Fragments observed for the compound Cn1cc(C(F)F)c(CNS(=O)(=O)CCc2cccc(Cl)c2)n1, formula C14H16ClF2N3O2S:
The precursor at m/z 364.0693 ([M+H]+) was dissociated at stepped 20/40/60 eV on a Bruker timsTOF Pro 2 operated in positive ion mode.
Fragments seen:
strong (30-100%): [145.058]
medium (5-30%): [103.055	122.072	139.032	324.057	344.064]
weak (0-5%): [77.040	104.032	208.100	260.096	364.070]
Ion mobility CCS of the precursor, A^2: 175.0
